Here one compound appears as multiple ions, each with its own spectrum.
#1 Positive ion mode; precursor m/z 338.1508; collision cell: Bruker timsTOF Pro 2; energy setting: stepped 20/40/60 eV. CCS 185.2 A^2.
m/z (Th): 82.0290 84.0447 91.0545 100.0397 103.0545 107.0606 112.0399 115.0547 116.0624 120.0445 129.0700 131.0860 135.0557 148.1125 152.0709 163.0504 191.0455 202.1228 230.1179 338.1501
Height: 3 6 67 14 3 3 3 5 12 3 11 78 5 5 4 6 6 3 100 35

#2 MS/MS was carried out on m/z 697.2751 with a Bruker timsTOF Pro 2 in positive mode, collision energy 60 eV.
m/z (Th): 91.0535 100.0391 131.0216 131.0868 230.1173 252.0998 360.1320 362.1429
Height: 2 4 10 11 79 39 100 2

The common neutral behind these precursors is 337.1435 from 338.1508 as [M+H]+, 337.1429 from 697.2751 as [2M+Na]+.
Formula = C19H19N3O3
Fragments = from the [M+H]+ precursor, 163.0504 C8H7N2O2+; 131.0860 C10H11+; 129.0700 C10H9+; 116.0624 C9H8+; 91.0545 C7H7+
Smiles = n1oc(CCC(=O)N2CCC(c3ccccc3)C2)nc1-c1ccoc1
Name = 3-[3-(furan-3-yl)-1,2,4-oxadiazol-5-yl]-1-(3-phenylpyrrolidin-1-yl)propan-1-one
